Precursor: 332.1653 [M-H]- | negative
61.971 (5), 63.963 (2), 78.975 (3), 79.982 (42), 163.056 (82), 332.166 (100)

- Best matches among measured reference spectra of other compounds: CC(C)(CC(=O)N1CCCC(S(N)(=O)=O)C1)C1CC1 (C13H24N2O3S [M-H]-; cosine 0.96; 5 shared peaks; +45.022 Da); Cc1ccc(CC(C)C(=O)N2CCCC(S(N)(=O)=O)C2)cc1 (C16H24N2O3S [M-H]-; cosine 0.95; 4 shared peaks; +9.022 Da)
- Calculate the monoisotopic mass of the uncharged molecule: 333.1722
- Formula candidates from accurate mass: C14H27N3O4S (+1.0 ppm), C16H28ClNO4 (+5.7 ppm), C15H28NO5P (+6.2 ppm), C10H23N9O2S (+9.1 ppm); 32 CHNOPSFCl formulas within 10 ppm
- Suggest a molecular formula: C14H27N3O4S
- Key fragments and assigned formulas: 79.982 H2NO2S-, 61.971 NOS-
- Functional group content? amide, tertiary amine, sulfonamide, piperidine, morpholine
- Canonical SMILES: NS(=O)(=O)C1CCCN(C(=O)CCCCN2CCOCC2)C1
- Instrument: Bruker timsTOF Pro 2
- Which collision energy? 20/40/60 eV combined
- CCS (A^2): 177.8
